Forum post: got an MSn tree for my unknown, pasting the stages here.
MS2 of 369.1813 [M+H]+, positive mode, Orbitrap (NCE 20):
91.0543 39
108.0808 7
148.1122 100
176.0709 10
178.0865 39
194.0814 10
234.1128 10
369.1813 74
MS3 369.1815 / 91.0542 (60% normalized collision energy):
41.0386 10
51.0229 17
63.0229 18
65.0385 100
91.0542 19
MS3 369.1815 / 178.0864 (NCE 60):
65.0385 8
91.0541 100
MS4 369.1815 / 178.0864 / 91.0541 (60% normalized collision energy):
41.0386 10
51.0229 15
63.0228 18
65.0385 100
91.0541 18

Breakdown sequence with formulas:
C21H25N2O4+, minus C14H18N2O4 gives C7H7+
C21H25N2O4+, minus C11H13NO2 gives C10H12NO2+, minus C3H5NO2 gives C7H7+
FORMULA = C21H24N2O4
CLASS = Ethers
SMILES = CC1(C)OC(C(=O)NCc2ccccc2)C(C(=O)NCc2ccccc2)O1
